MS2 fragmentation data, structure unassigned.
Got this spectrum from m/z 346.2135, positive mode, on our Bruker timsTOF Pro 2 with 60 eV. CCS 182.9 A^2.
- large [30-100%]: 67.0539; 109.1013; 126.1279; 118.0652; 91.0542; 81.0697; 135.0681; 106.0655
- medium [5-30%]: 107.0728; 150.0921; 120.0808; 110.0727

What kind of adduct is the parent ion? [M+H]+
Formula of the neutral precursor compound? C19H27N3O3
Resolved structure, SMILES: COCC(=O)Nc1cccc(CNC(=O)N2CCCC3CCCC32)c1
